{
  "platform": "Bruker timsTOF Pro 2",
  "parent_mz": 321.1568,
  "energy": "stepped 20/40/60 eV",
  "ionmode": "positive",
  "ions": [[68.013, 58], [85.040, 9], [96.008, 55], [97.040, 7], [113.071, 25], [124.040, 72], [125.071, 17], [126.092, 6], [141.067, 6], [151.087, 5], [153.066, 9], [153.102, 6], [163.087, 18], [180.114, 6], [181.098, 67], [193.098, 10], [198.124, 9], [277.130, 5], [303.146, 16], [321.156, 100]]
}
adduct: [M+H]+
formula: C15H20N4O4
smiles: CCc1nocc1C(=O)NC1COCC1Oc1cnn(CC)c1
